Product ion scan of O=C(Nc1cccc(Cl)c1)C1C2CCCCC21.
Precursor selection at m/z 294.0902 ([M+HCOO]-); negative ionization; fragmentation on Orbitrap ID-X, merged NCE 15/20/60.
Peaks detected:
high (over 30%): 44.998, 248.084 | mid (5 to 30%): 126.011
